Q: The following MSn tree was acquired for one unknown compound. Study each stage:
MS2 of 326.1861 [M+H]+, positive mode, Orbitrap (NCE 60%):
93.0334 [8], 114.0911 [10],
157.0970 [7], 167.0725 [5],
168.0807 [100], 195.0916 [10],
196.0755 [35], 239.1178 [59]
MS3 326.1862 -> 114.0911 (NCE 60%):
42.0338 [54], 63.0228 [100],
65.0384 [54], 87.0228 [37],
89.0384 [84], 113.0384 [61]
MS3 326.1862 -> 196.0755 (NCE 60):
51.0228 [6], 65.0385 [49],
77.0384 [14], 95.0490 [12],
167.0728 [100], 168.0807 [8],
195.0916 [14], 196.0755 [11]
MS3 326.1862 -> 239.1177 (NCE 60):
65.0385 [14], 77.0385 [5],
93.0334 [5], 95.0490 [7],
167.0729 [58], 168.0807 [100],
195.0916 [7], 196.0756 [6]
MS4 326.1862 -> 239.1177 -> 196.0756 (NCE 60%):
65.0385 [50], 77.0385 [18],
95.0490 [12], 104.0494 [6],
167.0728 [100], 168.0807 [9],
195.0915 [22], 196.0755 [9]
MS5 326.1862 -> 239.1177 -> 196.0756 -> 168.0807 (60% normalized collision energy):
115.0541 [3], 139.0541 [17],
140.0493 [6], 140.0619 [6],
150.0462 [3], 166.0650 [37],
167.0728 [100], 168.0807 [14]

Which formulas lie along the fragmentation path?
C19H24N3O2+ -(C13H12N2O)-> C6H12NO+
C19H24N3O2+ -(C6H14N2O)-> C13H10NO+
C19H24N3O2+ -(C4H9NO)-> C15H15N2O+ -(C2H5N)-> C13H10NO+ -(CO)-> C12H10N+
Elemental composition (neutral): C19H23N3O2. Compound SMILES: O=C(NCCN1CCOCC1)N(c1ccccc1)c1ccccc1.
